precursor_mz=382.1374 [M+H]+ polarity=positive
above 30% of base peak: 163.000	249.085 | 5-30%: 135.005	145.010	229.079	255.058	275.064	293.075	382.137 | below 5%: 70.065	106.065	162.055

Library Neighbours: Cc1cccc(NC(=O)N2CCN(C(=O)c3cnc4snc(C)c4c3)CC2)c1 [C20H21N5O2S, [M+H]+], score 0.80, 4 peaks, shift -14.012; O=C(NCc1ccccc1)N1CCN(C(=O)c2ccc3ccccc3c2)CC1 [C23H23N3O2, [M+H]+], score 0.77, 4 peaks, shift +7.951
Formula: C18H18F3N3O3
Precursor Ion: C18H19F3N3O3+
Fragments: 249.085 C10H12F3N2O2+, 163.000 C6H2F3O2+, 135.005 C5H2F3O+
Smiles: Cc1ccc(NC(=O)N2CCN(C(=O)c3ccoc3C(F)(F)F)CC2)cc1
Instrument: Orbitrap ID-X
Collision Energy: stepped or merged NCE 15/20/60
